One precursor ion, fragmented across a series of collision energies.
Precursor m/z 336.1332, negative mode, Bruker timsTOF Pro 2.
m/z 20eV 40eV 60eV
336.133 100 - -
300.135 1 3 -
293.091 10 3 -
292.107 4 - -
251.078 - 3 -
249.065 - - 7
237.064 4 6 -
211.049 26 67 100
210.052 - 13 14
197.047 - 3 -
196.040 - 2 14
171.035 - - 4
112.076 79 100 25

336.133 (C17H17F3N3O-) dominates at low energy and 211.049 (C10H6F3N2-) at high energy.
Adduct: [M-H]-
Fragments: 211.049 C10H6F3N2-, 196.040 C10H5F3N-, 112.076 C6H10NO-
Formula: C17H18F3N3O
Smiles: CNC(=O)C1(C)CCN(c2ccnc3cc(C(F)(F)F)ccc23)C1
